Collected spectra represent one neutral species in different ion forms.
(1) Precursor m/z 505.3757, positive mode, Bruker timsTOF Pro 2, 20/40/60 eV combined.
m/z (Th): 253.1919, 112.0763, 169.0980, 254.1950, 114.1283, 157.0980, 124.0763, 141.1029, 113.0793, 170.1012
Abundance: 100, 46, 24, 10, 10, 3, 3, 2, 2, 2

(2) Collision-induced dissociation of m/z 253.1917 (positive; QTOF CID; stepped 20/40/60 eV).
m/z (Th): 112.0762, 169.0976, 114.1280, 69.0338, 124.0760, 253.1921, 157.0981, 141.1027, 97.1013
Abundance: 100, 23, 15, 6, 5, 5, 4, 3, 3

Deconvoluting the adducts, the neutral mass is 252.1842 from 505.3757 as [2M+H]+; 252.1844 from 253.1917 as [M+H]+.
{"formula": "C14H24N2O2", "fragments": "from the [2M+H]+ precursor, 253.1919 C14H25N2O2+, 169.0980 C8H13N2O2+, 114.1283 C7H16N+, 112.0763 C6H10NO+", "name": "(2S,4S)-4-methyl-6-oxo-N-(2,2,3,3-tetramethylcyclopropyl)piperidine-2-carboxamide", "smiles": "C1(C)CC(=O)NC(C(=O)NC2C(C)(C)C2(C)C)C1"}
